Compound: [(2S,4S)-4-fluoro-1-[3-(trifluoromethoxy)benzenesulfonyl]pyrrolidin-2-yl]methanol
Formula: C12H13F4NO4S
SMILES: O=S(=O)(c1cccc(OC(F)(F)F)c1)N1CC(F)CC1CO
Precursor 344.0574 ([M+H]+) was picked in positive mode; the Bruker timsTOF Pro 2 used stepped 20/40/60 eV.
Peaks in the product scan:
| m/z | RelativeIntensity |
| :--- | :--- |
| 74.0161 | 4 |
| 75.0241 | 9 |
| 80.0506 | 3 |
| 82.0661 | 3 |
| 88.0566 | 3 |
| 95.0301 | 48 |
| 123.0360 | 3 |
| 161.0217 | 38 |
| 179.0325 | 5 |
| 189.0280 | 28 |
| 224.9838 | 20 |
| 306.0418 | 18 |
| 324.0519 | 3 |
| 326.0475 | 100 |
| 344.0587 | 11 |
CCS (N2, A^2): 164.2
